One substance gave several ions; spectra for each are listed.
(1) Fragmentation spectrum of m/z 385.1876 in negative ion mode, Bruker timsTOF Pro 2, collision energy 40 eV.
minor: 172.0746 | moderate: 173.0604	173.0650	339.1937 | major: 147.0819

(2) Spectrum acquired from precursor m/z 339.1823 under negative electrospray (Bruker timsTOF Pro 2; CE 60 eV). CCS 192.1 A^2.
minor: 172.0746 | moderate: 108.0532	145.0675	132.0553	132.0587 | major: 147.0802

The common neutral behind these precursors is 340.1894 from 385.1876 as [M+HCOO]-, 340.1896 from 339.1823 as [M-H]-.
Q: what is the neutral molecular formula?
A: C19H24N4O2
Q: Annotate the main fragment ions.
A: from the [M-H]- precursor, 147.0802 C10H11O-, 145.0675 C10H9O-, 132.0587 C7H6N3-, 132.0553 C7H6N3-
Q: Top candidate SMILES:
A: Cn1c(CNC(=O)CC2CCOc3ccccc32)nnc1C1CCC1
Q: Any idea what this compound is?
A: N-[(5-cyclobutyl-4-methyl-4H-1,2,4-triazol-3-yl)methyl]-2-(3,4-dihydro-2H-1-benzopyran-4-yl)acetamide
